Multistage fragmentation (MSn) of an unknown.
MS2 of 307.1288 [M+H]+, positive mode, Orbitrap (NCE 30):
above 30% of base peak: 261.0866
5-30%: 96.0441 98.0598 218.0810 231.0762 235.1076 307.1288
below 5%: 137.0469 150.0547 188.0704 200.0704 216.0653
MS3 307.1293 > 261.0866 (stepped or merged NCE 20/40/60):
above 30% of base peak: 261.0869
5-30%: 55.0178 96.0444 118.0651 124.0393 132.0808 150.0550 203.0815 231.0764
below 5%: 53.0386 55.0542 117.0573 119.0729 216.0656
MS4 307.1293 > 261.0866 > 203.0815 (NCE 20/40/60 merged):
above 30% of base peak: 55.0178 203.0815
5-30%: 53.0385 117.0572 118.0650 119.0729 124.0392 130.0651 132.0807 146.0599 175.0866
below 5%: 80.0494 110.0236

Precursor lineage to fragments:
C15H19N2O5+ -(C2H6O)-> C13H13N2O4+ -(C2H2O2)-> C11H11N2O2+
1. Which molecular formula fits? C15H18N2O5
2. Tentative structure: CCOC(=O)NCC1CC(=O)N(c2ccc3c(c2)OCO3)C1
